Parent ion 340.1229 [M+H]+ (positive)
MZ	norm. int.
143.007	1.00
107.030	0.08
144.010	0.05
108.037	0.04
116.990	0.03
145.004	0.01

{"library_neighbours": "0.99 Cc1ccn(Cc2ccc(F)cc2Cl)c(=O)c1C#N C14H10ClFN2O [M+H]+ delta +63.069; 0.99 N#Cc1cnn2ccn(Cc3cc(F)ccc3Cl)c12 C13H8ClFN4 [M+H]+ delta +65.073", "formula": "C16H19ClFN3O2", "fragments": "143.007 C7H5ClF+, 108.037 C7H5F+, 107.030 C7H4F+", "smiles": "Cc1noc(C(NCc2ccc(F)c(Cl)c2)C2CCOCC2)n1", "name": "[(3-chloro-4-fluorophenyl)methyl][(3-methyl-1,2,4-oxadiazol-5-yl)(oxan-4-yl)methyl]amine", "instrument": "Bruker timsTOF Pro 2", "collision_energy": "60 eV", "ccs": "174.8"}
